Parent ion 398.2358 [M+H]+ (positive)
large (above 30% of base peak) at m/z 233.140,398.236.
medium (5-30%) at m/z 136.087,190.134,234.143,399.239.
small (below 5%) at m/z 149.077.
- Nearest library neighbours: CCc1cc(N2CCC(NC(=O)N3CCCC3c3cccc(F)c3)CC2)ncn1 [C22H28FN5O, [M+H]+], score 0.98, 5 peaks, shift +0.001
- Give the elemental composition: C22H28FN5O
- What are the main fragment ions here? 233.140 C12H17N4O+; 190.134 C11H16N3+; 149.077 C10H10F+; 136.087 C7H10N3+
- Proposed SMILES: Cc1cc(N2CCC(NC(=O)N3CCCC3c3cccc(F)c3)CC2)nc(C)n1
- Identity: N-[1-(2,6-dimethylpyrimidin-4-yl)piperidin-4-yl]-2-(3-fluorophenyl)pyrrolidine-1-carboxamide
- Which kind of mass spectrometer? Bruker timsTOF Pro 2
- CE: stepped 20/40/60 eV
- CCS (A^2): 197.6
